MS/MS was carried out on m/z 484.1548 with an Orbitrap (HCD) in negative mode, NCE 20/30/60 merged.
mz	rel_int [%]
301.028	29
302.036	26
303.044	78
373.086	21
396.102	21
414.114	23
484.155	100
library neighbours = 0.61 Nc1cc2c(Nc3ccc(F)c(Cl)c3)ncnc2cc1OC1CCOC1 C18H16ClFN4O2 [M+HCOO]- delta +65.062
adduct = [M-H]-
formula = C24H25ClFN5O3
precursor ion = C24H24ClFN5O3-
class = Benzodiazines
smiles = CN(C)CC=CC(=O)Nc1cc2c(Nc3ccc(F)c(Cl)c3)ncnc2cc1OC1CCOC1
name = Afatinib
